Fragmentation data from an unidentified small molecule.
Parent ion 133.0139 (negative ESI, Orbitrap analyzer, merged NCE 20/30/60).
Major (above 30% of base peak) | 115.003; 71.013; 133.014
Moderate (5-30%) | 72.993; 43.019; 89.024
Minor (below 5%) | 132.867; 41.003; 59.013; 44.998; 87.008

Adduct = [M-H]-
Neutral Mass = 134.0215
Fragments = 115.003 C4H3O4-, 89.024 C3H5O3-, 72.993 C2HO3-, 71.013 C3H3O2-, 43.019 C2H3O-, 41.003 C2HO-
Neutral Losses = H2O (water) to 115.003, CO2 (carbon dioxide) to 89.024, C2H4O2 (acetic acid) to 72.993
Diagnostic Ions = 59.013 = acetate or sugar cross-ring ion
Formula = C4H6O5
Rdbe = 2
Smiles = O=C(O)CC(O)C(=O)O
Name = malic acid
Reported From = Vaccinium macrocarpon, Caenorhabditis elegans, Rheum rhabarbarum and others
